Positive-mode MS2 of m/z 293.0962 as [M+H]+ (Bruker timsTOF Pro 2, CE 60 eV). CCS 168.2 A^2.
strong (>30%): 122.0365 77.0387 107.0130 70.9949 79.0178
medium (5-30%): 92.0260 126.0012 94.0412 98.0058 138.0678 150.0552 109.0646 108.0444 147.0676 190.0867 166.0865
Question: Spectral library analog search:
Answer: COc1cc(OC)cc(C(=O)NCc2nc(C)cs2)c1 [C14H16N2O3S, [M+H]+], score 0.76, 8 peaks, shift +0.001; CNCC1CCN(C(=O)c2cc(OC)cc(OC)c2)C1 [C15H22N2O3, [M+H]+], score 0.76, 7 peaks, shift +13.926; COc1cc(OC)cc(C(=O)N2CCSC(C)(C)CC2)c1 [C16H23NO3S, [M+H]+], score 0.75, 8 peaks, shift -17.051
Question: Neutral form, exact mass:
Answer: 292.0882
Question: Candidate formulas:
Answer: C10H19ClF2O5 (+0.1 ppm), C14H16N2O3S (+2.6 ppm), C12H18F2N2S2 (+3.3 ppm), C9H17ClN6OS (+5.5 ppm); 46 CHNOPSFCl formulas within 10 ppm
Question: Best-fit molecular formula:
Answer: C14H16N2O3S
Question: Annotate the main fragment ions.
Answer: 150.0552 C8H8NO2+, 138.0678 C8H10O2+, 126.0012 C5H4NOS+, 122.0365 C7H6O2+, 98.0058 C4H4NS+, 94.0412 C6H6O+, 92.0260 C6H4O+, 77.0387 C6H5+
Question: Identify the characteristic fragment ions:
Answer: 77.0387 = phenyl
Question: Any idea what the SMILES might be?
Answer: c1(OC)cc(OC)cc(N(C)C(=O)c2scnc2C)c1
